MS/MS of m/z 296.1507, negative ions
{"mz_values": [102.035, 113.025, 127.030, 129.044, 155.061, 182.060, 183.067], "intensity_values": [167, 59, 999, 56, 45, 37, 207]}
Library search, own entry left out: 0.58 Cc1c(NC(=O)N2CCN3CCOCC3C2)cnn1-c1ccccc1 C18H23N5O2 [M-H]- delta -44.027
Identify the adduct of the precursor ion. [M-H]-
Formulas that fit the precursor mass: C16H27NS2 (-1.7 ppm), C16H19N5O (-3.3 ppm), C10H24ClN5O3 (+4.1 ppm); 18 CHNOPSFCl formulas within 10 ppm
Empirical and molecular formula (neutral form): C16H19N5O
Main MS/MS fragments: 183.067 C10H7N4-, 155.061 C10H7N2-, 102.035 C7H4N-
Compound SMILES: Cc1nnc(-c2cccc(C#N)c2)n1CC(=O)NCC(C)C
Instrument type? Bruker timsTOF Pro 2
Energy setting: 60 eV
CCS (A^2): 179.8
